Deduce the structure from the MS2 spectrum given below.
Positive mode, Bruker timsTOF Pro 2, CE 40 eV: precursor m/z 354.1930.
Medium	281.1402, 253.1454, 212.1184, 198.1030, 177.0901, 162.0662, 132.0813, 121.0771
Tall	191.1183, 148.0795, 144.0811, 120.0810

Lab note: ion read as [M+H]+, so M = 354.1930 - 1.0073 = 353.1857 Da.
Note: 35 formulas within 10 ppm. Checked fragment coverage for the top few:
C19H23N5O2 +1.6 ppm, 86%
C16H27N5O2S -8.0 ppm, 82%
C17H22F3N5 +8.5 ppm, 82%
C14H21F2N9 -8.7 ppm, 77%
The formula C19H23N5O2 best accounts for the observed fragments, at +1.6 ppm and RDBE 11.
Fragment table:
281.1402 C16H17N4O+, loss of C3H7NO
253.1454 C15H17N4+, loss of C4H7NO2
212.1184 C13H14N3+, loss of C6H10N2O2
198.1030 C12H12N3+, loss of C7H12N2O2
191.1183 C11H15N2O+, loss of C8H9N3O
162.0662 C8H8N3O+, loss of C11H16N2O
144.0811 C10H10N+, loss of C9H14N4O2
132.0813 C9H10N+, loss of C10H14N4O2
120.0810 C8H10N+, loss of C11H14N4O2
Fragment-to-structure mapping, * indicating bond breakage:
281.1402 *c1ccc(C)c(NCc2cc(-c3cnn(C)c3C)no2)c1
191.1183 *CNc1cc(C(=O)N(C)C)ccc1C
162.0662 *c1cc(-c2cnn(C)c2C)no1
120.0810 *CNc1cc(*)ccc1C
The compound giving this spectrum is 3-({[3-(1,5-dimethyl-1H-pyrazol-4-yl)-1,2-oxazol-5-yl]methyl}amino)-N,N,4-trimethylbenzamide, C19H23N5O2, SMILES Cc1ccc(C(=O)N(C)C)cc1NCc1cc(-c2cnn(C)c2C)no1.
